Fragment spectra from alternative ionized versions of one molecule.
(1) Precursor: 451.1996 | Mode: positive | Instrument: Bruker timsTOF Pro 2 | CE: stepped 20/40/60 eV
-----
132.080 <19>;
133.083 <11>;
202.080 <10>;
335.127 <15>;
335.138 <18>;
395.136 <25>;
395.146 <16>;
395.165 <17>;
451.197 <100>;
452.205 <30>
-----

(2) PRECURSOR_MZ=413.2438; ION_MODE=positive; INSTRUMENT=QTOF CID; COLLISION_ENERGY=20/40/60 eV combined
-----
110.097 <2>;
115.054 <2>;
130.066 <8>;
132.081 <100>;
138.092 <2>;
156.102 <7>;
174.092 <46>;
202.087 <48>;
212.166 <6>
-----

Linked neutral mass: 412.2364 from 451.1996 as [M+K]+; 412.2365 from 413.2438 as [M+H]+
1. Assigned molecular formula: C24H32N2O4
2. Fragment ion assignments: from the [M+H]+ precursor, 202.087 C12H12NO2+, 174.092 C11H12NO+, 156.102 C8H14NO2+, 132.081 C9H10N+, 130.066 C9H8N+
3. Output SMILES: CC(=O)N1Cc2ccccc2CC1C(=O)N1CC2CCCC2(C(=O)OC(C)(C)C)C1
